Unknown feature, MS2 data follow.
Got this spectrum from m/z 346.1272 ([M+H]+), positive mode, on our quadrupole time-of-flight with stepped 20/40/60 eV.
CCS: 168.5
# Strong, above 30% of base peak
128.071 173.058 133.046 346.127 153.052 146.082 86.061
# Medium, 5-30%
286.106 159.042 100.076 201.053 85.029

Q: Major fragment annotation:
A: 173.058 C9H8F3+; 146.082 C6H12NO3+; 128.071 C6H10NO2+
Q: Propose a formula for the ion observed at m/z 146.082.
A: C6H12NO3+
Q: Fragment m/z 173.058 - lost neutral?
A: C7H11NO4
Q: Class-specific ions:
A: 100.076 = methylene-morpholinium
Q: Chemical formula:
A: C16H18F3NO4
Q: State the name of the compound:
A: 2-(4-{3-[4-(trifluoromethyl)phenyl]propanoyl}morpholin-2-yl)acetic acid
Q: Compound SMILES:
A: c1cc(C(F)(F)F)ccc1CCC(=O)N1CCOC(CC(=O)O)C1
